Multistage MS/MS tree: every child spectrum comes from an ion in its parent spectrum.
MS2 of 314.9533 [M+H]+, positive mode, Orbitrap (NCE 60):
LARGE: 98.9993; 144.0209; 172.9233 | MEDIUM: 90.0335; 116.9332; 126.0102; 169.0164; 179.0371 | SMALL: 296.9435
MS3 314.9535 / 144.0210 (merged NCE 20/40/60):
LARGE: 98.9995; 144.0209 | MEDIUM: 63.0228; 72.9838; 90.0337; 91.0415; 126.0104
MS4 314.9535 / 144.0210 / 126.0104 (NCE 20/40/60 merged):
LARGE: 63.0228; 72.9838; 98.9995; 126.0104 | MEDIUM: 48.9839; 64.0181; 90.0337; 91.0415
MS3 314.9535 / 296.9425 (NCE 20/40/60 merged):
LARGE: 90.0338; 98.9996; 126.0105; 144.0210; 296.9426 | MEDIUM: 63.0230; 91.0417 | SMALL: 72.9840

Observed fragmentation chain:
C11H9BrClN2O2+, minus H2O gives C11H7BrClN2O+
FORMULA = C11H8BrClN2O2
SMILES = Cc1nc(NC(=O)c2ccc(Br)o2)ccc1Cl
